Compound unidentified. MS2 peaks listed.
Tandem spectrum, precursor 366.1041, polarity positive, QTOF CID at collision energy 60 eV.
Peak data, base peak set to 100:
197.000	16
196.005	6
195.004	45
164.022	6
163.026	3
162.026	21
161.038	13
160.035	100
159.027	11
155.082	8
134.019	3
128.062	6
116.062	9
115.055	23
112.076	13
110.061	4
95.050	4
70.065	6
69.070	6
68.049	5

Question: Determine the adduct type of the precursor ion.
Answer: [M+H]+
Question: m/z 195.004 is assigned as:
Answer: C10H8ClS+
Question: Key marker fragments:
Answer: 70.065 = pyrrolinium (proline/pyrrolidine immonium)
Question: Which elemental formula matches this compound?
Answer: C17H20ClN3O2S
Question: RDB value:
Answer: 9
Question: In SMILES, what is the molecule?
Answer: Cc1c(CNC(=O)N2CCC(CC(N)=O)C2)sc2ccc(Cl)cc12
